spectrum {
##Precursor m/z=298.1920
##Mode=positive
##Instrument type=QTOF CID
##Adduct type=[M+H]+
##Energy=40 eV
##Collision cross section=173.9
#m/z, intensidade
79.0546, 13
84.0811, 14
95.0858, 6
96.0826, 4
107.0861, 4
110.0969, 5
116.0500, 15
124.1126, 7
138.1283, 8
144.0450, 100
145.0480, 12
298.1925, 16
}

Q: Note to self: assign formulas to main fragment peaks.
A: 144.0450 C9H6NO+; 138.1283 C9H16N+; 116.0500 C8H6N+; 84.0811 C5H10N+; 79.0546 C6H7+
Q: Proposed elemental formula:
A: C18H23N3O
Q: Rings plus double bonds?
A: 9
Q: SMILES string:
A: CN1CCCC1C1CCCN1C(=O)c1cccc(CC#N)c1
